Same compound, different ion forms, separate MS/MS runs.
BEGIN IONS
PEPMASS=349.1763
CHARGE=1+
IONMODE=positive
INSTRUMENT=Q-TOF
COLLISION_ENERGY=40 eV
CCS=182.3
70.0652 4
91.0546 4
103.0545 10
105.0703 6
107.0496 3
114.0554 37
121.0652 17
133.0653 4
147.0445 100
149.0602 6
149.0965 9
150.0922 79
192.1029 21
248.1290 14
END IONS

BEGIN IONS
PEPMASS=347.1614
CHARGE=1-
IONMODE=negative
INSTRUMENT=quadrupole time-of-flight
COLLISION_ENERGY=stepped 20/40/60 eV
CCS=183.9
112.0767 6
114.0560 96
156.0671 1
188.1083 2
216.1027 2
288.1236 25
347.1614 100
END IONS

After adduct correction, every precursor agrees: 348.1690 from 349.1763 as [M+H]+; 348.1687 from 347.1614 as [M-H]-.
formula: C18H24N2O5
fragments: from the [M-H]- precursor, 288.1236 C16H18NO4-; 114.0560 C5H8NO2-; 112.0767 C6H10NO-
smiles: CCOc1ccccc1C(CC(=O)N1CCCC1C(=O)O)NC(C)=O
name: 1-[3-acetamido-3-(2-ethoxyphenyl)propanoyl]pyrrolidine-2-carboxylic acid
